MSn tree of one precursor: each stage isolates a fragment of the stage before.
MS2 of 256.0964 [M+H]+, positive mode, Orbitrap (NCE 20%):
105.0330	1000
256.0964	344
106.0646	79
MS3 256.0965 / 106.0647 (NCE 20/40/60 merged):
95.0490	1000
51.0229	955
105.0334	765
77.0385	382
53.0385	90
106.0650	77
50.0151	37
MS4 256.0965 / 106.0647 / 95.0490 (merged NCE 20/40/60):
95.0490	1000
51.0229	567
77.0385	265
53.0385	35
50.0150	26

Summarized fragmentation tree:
C15H14NO3+, minus C8H6O3 gives C7H8N+
Q: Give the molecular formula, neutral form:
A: C15H13NO3
Q: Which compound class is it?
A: Carbonyl compounds
Q: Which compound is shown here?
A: Ketorolac
Q: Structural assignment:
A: O=C(c1ccccc1)c1ccc2n1CCC2C(=O)O
